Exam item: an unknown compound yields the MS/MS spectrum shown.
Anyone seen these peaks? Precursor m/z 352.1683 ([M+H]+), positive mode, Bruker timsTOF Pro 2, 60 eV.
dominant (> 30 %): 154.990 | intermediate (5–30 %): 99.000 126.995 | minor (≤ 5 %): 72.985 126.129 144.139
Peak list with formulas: 154.990 C7H4ClO2+, 126.995 C6H4ClO+, 99.000 C5H4Cl+. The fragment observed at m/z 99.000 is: C5H4Cl+. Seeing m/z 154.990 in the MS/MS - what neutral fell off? C12H23NO. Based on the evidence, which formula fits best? C19H26ClNO3. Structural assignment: CCCC1(CO)CCN(C(=O)c2ccc(OC3CCC3)cc2Cl)C1.
